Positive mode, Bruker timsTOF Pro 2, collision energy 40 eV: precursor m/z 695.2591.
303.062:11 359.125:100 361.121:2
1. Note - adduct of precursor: [2M+Na]+
2. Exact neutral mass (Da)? 336.1353
3. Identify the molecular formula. C16H21ClN4O2
